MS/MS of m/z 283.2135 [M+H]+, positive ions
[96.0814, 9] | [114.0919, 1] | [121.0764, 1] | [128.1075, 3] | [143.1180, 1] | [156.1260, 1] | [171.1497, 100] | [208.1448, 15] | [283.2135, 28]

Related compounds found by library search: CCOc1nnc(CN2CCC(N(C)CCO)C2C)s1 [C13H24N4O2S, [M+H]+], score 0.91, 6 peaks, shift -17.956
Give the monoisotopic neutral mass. 282.2056
Candidate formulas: C11H27FN4O3 (-1.8 ppm), C14H26N4O2 (+2.3 ppm), C9H27ClN8 (+5.3 ppm)
Elemental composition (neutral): C14H26N4O2
What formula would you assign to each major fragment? 208.1448 C11H18N3O+, 171.1497 C9H19N2O+, 96.0814 C6H10N+
Neutral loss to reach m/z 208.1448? C3H9NO
Chemical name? 2-{methyl[(2R,3R)-2-methyl-1-{[5-(propan-2-yl)-1,3,4-oxadiazol-2-yl]methyl}pyrrolidin-3-yl]amino}ethan-1-ol
Top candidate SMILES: CC(C)c1nnc(CN2CCC(N(C)CCO)C2C)o1
Instrument: Bruker timsTOF Pro 2
CE: 20 eV
Collision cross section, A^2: 167.7
